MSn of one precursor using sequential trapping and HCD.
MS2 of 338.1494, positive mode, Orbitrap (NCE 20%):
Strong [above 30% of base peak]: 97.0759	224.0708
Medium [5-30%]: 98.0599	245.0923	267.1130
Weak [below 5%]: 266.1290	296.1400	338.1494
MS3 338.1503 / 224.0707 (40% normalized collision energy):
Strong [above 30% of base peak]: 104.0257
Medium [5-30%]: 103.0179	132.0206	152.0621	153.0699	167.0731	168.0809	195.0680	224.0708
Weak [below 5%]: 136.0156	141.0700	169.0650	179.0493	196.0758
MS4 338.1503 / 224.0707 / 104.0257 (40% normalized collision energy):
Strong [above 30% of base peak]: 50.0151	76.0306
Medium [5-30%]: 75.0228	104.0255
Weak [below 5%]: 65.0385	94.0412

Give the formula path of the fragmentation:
C19H20N3O3+, minus C5H10N2O gives C14H10NO2+, minus C7H6NO gives C7H4O+
Question: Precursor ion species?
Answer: [M+H]+
Question: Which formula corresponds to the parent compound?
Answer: C19H19N3O3
Question: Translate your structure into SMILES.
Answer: C1CN(C(=O)c2ccc(C(=O)Nc3ccccc3)cc2)CCC(=O)N1
